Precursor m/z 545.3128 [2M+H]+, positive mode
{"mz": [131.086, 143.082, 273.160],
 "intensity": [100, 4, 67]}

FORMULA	C16H20N2O2
FRAGMENTS	273.160 C16H21N2O2+, 143.082 C6H11N2O2+, 131.086 C10H11+
GROUPS	amide, lactam, benzene ring
SMILES	CN1CC(C(=O)NCc2ccc3c(c2)CCC3)CC1=O
INSTRUMENT	Bruker timsTOF Pro 2
COLLISION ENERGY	stepped 20/40/60 eV
CCS	232.9
